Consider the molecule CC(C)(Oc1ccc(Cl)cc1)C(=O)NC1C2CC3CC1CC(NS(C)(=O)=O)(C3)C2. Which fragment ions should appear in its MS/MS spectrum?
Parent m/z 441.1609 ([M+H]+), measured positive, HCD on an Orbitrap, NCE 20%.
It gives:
strong (>30%): 285.1634
medium (5-30%): 313.1583 441.1619
weak (<5%): 169.0416 228.1053
